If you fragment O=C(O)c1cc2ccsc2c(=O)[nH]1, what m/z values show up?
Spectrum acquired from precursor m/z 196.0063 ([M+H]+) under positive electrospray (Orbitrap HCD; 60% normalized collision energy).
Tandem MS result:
44.9793 | 2
86.0032 | 17
94.9947 | 100
122.0056 | 18 (C6H4NS+)
122.9896 | 54
150.0005 | 47 (C7H4NOS+)
168.0112 | 17 (C7H6NO2S+)
